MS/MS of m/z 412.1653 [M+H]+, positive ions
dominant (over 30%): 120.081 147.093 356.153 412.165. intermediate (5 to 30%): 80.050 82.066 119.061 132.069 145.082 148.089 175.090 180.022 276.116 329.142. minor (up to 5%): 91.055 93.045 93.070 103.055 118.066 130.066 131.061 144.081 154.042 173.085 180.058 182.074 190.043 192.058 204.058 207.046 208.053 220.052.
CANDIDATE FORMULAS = C20H22ClN7O (+1.4 ppm), C22H28ClF2NS (-4.6 ppm), C16H28F2N3O3PS (+5.6 ppm); 134 CHNOPSFCl formulas within 10 ppm
FORMULA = C20H22ClN7O
PRECURSOR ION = C20H23ClN7O+
FRAGMENTS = 180.022 C9H7ClNO+, 132.069 C8H8N2+, 120.081 C8H10N+, 119.061 C7H7N2+, 82.066 C5H8N+
GROUPS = amide; benzene ring; piperidine; aryl chloride
SMILES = Cc1c(Cl)ccc2c1N(C(=O)C1CCN(c3ccc4nnnn4n3)CC1)CCC2
INSTRUMENT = Bruker timsTOF Pro 2
COLLISION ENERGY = 20/40/60 eV combined
CCS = 201.5
